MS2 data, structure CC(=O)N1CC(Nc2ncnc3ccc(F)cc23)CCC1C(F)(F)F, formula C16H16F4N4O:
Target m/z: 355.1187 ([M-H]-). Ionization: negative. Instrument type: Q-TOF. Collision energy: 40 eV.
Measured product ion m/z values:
      m/z Abundance
-------------------
  68.9971        18
 120.0264         7
 135.0372        15
 161.0508         8
 162.0474       100
 188.0627        15
 236.0619         6
 243.1058        31
 253.0885        11
 295.1009        11
 313.1085        40
 355.1182         9
CCS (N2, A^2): 175.0
